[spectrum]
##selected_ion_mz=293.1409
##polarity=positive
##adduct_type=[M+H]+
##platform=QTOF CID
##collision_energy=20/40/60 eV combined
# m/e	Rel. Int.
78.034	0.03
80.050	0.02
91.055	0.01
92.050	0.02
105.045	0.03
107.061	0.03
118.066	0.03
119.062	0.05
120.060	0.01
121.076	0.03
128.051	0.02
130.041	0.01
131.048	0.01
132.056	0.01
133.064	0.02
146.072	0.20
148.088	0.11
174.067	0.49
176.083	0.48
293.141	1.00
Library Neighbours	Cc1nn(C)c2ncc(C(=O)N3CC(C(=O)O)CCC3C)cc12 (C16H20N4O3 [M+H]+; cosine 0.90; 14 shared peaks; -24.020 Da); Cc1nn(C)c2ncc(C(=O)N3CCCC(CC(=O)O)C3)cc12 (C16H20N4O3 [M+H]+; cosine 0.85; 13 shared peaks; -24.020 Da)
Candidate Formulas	C6H19ClF2N8O (-0.7 ppm), C9H20F4N4S (-2.9 ppm), C17H16N4O (+4.2 ppm), C9H17F5N4O (+4.7 ppm), C16H20O5 (+8.7 ppm); 25 CHNOPSFCl formulas within 10 ppm
Formula	C17H16N4O
Fragments	176.083 C9H10N3O+; 174.067 C9H8N3O+; 148.088 C8H10N3+; 146.072 C8H8N3+
Rdbe	12
Smiles	Cc1nn(C)c2ncc(C(=O)N3CCc4ccccc43)cc12
